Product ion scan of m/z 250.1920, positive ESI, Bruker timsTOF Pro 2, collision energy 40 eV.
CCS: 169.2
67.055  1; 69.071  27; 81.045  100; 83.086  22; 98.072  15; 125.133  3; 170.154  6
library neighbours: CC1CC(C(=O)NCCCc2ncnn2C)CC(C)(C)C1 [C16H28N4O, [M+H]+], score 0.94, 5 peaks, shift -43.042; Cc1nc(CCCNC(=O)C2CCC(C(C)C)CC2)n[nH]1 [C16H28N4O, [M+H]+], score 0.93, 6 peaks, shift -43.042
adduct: [M+H]+
neutral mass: 249.1841
candidate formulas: C11H24FN3O2 (-2.1 ppm), C14H23N3O (+2.5 ppm), C12H28NO2P (-4.2 ppm), C13H28ClNO (-4.9 ppm), C7H20FN9 (+8.6 ppm)
formula: C14H23N3O
smiles: CC1CC(C(=O)NCc2ncc[nH]2)CC(C)(C)C1
